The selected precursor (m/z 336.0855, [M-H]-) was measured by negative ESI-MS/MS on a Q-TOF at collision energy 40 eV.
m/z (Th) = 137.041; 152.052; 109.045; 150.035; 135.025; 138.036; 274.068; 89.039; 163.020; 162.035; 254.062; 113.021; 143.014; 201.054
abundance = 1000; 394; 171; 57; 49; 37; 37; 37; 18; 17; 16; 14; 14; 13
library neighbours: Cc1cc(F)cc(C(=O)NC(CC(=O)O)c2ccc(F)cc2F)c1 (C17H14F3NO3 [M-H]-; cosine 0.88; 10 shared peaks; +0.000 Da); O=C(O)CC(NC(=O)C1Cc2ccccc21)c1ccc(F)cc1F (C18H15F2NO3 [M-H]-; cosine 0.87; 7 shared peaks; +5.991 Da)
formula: C17H14F3NO3
name: 3-(2,4-difluorophenyl)-3-[(3-fluoro-2-methylphenyl)formamido]propanoic acid
smiles: Cc1c(F)cccc1C(=O)NC(CC(=O)O)c1ccc(F)cc1F
